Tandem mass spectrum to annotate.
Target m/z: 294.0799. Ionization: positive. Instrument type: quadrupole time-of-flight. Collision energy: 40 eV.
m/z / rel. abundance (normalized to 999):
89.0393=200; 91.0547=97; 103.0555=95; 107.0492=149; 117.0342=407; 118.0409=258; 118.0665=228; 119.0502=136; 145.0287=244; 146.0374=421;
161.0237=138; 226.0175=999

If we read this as [M+H]+, the neutral should be 294.0799 - 1.0073 = 293.0726 Da.
Formula: C14H15NO4S, +1.5 ppm, RDBE 8 (one of 43 candidates at 10 ppm).
Explaining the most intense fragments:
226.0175 C9H8NO4S+, loss of C5H8
146.0374 C9H6O2+, loss of C5H10NO2S
145.0287 C9H5O2+, loss of C5H11NO2S
118.0409 C8H6O+, loss of C6H10NO3S
117.0342 C8H5O+, loss of C6H11NO3S
Everything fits O=c1ccc2cc(S(=O)(=O)NC3CCCC3)ccc2o1, a C14H15NO4S molecule.
